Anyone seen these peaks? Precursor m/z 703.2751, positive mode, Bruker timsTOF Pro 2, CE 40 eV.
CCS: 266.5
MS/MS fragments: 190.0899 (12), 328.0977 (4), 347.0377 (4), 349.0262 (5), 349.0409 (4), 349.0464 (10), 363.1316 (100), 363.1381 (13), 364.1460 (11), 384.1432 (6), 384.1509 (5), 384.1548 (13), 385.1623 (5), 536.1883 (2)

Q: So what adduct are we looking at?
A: [2M+Na]+
Q: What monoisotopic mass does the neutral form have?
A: 340.1423
Q: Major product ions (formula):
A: 363.1316 C19H20N2NaO4+
Q: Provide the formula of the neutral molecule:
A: C19H20N2O4
Q: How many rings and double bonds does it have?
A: 11
Q: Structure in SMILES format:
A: C=CCc1cc(OC)ccc1OCC(=O)Nc1ccc(C(N)=O)cc1
Q: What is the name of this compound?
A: 4-{2-[4-methoxy-2-(prop-2-en-1-yl)phenoxy]acetamido}benzamide
